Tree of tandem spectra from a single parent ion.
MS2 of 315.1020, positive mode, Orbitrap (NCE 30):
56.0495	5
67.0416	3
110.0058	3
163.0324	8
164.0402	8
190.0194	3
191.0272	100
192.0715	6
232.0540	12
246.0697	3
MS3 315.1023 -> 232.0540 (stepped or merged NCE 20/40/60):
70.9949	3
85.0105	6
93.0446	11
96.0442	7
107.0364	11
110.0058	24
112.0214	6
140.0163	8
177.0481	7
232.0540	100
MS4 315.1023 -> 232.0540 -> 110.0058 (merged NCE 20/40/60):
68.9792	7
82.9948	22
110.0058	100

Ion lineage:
C14H15N6OS+ -(C3H5N3)-> C11H10N3OS+ -(C6H6N2O)-> C5H4NS+
- Which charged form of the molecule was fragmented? [M+H]+
- Which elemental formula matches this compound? C14H14N6OS
- Connectivity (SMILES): Cc1nc(-n2cccc2)sc1C(=O)N1CC(n2ccnn2)C1
